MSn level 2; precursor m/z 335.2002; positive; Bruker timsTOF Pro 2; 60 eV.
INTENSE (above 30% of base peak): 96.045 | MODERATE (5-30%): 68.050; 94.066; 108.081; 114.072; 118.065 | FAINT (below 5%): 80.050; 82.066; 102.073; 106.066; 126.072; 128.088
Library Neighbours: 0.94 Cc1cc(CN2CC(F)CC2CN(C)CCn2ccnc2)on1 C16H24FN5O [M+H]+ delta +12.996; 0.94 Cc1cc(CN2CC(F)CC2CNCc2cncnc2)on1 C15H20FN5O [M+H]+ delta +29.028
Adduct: [M+H]+
Formula: C16H23FN6O
Precursor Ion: C16H24FN6O+
Smiles: Cc1cc(CN2CC(F)CC2CN(C)Cc2nccc(N)n2)on1
